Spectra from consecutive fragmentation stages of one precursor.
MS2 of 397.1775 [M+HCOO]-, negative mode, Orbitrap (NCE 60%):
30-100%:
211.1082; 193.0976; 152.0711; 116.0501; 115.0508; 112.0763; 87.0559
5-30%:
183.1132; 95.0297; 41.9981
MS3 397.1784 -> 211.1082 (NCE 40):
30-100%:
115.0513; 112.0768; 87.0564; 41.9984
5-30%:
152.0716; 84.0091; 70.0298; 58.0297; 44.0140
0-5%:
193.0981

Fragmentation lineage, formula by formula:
C19H26FN2O6- -(C9H11FO3)-> C10H15N2O3-
Formula	C18H25FN2O4
Smiles	CC(O)C(NC(=O)C1CCCC1)C(=O)NCC(O)c1ccccc1F
